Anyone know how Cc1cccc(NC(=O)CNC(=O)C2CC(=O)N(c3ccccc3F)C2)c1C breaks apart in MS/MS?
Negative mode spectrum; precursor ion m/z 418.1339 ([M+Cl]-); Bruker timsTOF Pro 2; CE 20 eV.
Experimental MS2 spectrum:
BIG PEAKS (above 30% of base peak):
259.1061; 259.1112; 271.1079 [C15H15N2O3-]; 382.1525
MID-SIZE PEAKS (5-30%):
259.1176; 259.1230; 271.1128
CCS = 203.9
